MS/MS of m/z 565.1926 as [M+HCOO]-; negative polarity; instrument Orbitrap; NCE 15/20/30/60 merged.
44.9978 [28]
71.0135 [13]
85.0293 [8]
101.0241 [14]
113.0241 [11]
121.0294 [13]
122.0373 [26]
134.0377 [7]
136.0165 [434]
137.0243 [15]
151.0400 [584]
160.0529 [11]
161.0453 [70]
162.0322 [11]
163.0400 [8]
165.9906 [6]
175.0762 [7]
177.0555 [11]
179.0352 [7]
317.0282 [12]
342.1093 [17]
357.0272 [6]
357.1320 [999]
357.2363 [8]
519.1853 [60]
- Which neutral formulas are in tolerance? C26H32O11 (-0.1 ppm), C25H34Cl2N6S (+0.2 ppm), C15H34ClF4N6O5P (-1.7 ppm); 214 CHNOPSFCl formulas within 5 ppm
- Give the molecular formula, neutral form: C26H32O11
- Classification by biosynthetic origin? Shikimates and Phenylpropanoids > Lignans > Furofuranoid lignans
- Groups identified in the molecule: phenol, alcohol, methoxy, glycoside, benzene ring
- What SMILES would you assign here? COc1cc(C2OCC3C(c4ccc(OC5OC(CO)C(O)C(O)C5O)c(OC)c4)OCC23)ccc1O
- What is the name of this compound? Symplocosin
- In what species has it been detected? Cistanche tubulosa, Cistanche phelypaea, Balanophora japonica, Valeriana officinalis and 12 more
